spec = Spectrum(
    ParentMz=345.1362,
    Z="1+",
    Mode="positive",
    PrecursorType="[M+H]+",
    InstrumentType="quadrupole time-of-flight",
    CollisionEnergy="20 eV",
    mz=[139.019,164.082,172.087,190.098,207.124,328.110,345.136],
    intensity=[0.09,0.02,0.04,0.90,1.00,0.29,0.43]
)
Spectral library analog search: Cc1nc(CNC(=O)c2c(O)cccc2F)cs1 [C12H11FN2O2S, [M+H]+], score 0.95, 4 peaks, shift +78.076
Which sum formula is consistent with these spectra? C17H17FN4O3
Annotate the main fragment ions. 328.110 C17H15FN3O3+, 207.124 C10H15N4O+, 190.098 C10H12N3O+, 172.087 C10H10N3+, 139.019 C7H4FO2+
Q: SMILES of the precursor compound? c1c(F)ccc(C(=O)N2CCN(c3ncccc3C(N)=O)CC2)c1O
